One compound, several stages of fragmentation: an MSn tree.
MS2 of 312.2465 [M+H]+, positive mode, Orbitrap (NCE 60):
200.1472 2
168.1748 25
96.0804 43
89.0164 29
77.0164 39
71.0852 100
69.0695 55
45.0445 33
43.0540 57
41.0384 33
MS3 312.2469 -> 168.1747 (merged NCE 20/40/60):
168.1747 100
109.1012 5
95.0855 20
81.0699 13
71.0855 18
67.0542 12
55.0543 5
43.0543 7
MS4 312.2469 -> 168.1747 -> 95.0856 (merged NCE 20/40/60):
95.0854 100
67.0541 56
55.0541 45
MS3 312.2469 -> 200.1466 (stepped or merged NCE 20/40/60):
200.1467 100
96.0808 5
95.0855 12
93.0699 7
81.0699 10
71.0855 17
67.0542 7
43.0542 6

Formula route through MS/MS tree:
C17H34N3S+ -(C6H12N2S)-> C11H22N+ -(C4H11N)-> C7H11+
C17H34N3S+ -(C6H12N2)-> C11H22NS+
{"formula": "C17H33N3S", "smiles": "CCC(C)(C)C1CCC2(CC1)N=C(S)N(CCC(C)C)N2"}
